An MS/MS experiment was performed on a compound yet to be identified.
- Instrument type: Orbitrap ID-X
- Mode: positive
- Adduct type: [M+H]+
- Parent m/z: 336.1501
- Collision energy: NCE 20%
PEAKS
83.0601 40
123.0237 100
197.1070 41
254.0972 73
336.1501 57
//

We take [M+H]+, so the intact neutral weighs 336.1501 - 1.0073 = 335.1428 Da.
Formula: C20H18FN3O, -1.7 ppm, RDBE 13 (one of 22 candidates at 5 ppm).
Breaking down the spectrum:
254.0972 C16H13FNO+, loss of C4H6N2
197.1070 C13H13N2+, loss of C7H6FNO
123.0237 C7H4FO+, loss of C13H15N3
83.0601 C4H7N2+, loss of C16H12FNO
This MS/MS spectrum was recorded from C1c2ccccc2C(c2cnn(C)c2)CN1C(=O)c1ccccc1F, which has the formula C20H18FN3O.
